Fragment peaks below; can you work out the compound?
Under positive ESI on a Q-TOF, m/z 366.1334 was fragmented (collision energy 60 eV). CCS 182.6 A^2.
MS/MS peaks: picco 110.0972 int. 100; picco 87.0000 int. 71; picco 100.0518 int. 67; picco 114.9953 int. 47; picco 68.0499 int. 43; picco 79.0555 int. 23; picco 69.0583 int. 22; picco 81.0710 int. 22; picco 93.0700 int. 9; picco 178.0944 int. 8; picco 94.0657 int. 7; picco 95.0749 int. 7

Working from [M+H]+: M = 366.1334 - 1.0073 = 365.1261 Da.
Of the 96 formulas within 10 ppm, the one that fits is C16H20ClN5O3 (+1.8 ppm, RDBE 9).
Peak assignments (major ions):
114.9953 C5H4ClO+, loss of C11H17N5O2
110.0972 C7H12N+, loss of C9H9ClN4O3
100.0518 C3H6N3O+, loss of C13H15ClN2O2
87.0000 C4H4Cl+, loss of C12H17N5O3
79.0555 C6H7+, loss of C10H14ClN5O3
69.0583 C4H7N+, loss of C12H14ClN4O3
68.0499 C4H6N+, loss of C12H15ClN4O3
Substructures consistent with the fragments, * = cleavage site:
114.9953 *Cc1ccc(Cl)o1
110.0972 *C1C(C2CC2)CCN1*
100.0518 *c1n[nH]c(=O)n1C
79.0555 *CCC(*)C1CC1
Everything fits Cn1c(C2C(C3CC3)CCN2C(=O)NCc2ccc(Cl)o2)n[nH]c1=O, a C16H20ClN5O3 molecule.
